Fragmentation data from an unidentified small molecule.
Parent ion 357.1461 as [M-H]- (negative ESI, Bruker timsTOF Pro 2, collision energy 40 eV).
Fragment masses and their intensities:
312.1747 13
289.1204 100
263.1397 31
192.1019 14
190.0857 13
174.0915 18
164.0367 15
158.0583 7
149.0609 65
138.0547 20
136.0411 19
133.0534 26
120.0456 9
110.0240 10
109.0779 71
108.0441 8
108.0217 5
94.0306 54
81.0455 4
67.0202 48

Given [M-H]-, one obtains M = 357.1461 + 1.0073 = 358.1534 Da.
Note: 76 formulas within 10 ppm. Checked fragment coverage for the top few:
C12H22N8O3S -0.5 ppm, 98%
C19H22N2O5 +1.4 ppm, 98%
C12H19F5N6O -1.9 ppm, 94%
C14H23ClN6O3 +3.8 ppm, 98%
C13H23N6O4P +4.3 ppm, 98%
Fragment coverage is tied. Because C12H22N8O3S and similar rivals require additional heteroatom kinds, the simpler C19H22N2O5 is chosen (+1.4 ppm; RDBE 10).
Fragment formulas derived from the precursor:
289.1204 C15H17N2O4-, loss of C4H4O
263.1397 C14H19N2O3-, loss of C5H2O2
149.0609 C9H9O2-, loss of C10H12N2O3
138.0547 C7H8NO2-, loss of C12H13NO3
136.0411 C7H6NO2-, loss of C12H15NO3
133.0534 C8H7NO-, loss of C11H14NO4
109.0779 C6H9N2-, loss of C13H12O5
94.0306 C5H4NO-, loss of C14H17NO4
67.0202 C4H3O-, loss of C15H18N2O4
Fragmentation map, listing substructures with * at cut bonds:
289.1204 *C(=O)NC(C)C(=O)NC(C)c1ccc2c(c1)OCCCO2
263.1397 *NC(C)C(=O)NC(C)c1ccc2c(c1)OCCCO2
149.0609 *c1ccc2c(c1)OCCCO2
138.0547 *C(C)NC(=O)c1ccoc1
Note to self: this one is CC(NC(=O)c1ccoc1)C(=O)NC(C)c1ccc2c(c1)OCCCO2, C19H22N2O5.
